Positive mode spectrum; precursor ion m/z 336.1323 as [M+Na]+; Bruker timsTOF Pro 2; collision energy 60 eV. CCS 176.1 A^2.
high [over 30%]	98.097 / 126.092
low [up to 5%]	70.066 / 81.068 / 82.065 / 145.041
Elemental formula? C17H19N3O3. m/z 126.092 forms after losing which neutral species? C10H7N2NaO2. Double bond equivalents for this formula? 10. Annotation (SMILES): O=C(OCCN1CCCCC1=O)c1c[nH]nc1-c1ccccc1.
